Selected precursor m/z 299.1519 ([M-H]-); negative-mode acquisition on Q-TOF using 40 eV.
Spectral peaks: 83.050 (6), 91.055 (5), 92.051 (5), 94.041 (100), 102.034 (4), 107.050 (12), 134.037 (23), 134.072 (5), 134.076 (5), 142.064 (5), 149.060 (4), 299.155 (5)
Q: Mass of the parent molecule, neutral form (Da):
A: 300.1586
Q: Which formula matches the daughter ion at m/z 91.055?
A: C7H7-
Q: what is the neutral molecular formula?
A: C16H20N4O2
Q: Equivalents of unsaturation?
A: 9
Q: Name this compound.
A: methyl 4-{[2-(4H-1,2,4-triazol-3-yl)piperidin-1-yl]methyl}benzoate
Q: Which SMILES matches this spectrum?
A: [nH]1cnnc1C1CCCCN1Cc1ccc(C(=O)OC)cc1
